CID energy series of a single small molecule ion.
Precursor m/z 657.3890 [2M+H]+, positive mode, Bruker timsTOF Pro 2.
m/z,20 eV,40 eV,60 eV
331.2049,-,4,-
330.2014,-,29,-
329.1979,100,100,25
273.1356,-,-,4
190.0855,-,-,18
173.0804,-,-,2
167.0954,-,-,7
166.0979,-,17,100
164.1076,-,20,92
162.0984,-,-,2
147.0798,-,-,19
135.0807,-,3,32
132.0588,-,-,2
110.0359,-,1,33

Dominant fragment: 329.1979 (C18H25N4O2+) at low energy, 166.0979 (C8H12N3O+) at high energy.
Fragments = 329.1979 C18H25N4O2+, 190.0855 C11H12NO2+, 166.0979 C8H12N3O+, 164.1076 C10H14NO+, 147.0798 C10H11O+, 135.0807 C9H11O+, 110.0359 C4H4N3O+
Formula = C18H24N4O2
Smiles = COc1cccc2c1CCN(C(=O)Nc1cnn(CC(C)C)c1)C2
